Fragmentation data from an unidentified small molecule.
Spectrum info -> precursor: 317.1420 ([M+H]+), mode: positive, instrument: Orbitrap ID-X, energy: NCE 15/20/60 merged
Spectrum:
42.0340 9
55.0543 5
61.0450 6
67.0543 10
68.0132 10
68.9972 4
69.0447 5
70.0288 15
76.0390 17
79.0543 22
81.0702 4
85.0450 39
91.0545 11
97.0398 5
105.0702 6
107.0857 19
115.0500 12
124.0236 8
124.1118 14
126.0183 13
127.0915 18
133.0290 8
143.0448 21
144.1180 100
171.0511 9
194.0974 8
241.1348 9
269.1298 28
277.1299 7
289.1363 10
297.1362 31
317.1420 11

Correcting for [M+H]+, the parent compound comes out at 317.1420 - 1.0073 = 316.1347 Da.
The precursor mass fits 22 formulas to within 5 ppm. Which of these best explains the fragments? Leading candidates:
C13H18F2N4O3 +0.1 ppm, 97%
C11H20F4N4S +0.8 ppm, 78%
C14H22FN2O3P -1.5 ppm, 95%
C15H22ClFN2O2 -2.1 ppm, 88%
C16H17FN4O2 +3.7 ppm, 80%
m/z 171.0511 fits C5H7N4O3+ from C13H18F2N4O3 but has no sub-formula in C14H22FN2O3P.
Fragment-based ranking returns C13H18F2N4O3; error = +0.1 ppm, RDBE = 6.
Reading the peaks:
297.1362 C13H18FN4O3+, loss of hydrogen fluoride (FH)
144.1180 C8H15FN+, loss of C5H4FN3O3
127.0915 C8H12F+, loss of C5H7FN4O3
124.1118 C8H14N+, loss of C5H5F2N3O3
107.0857 C8H11+, loss of C5H8F2N4O3
85.0450 C5H6F+, loss of C8H13FN4O3
79.0543 C6H7+, loss of C7H12F2N4O3
70.0288 C3H4NO+, loss of C10H15F2N3O2
67.0543 C5H7+, loss of C8H12F2N4O3
Structure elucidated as CC(NC(=O)c1cn(CC(=O)O)nn1)C1CCC(F)(F)CC1; its formula is C13H18F2N4O3.
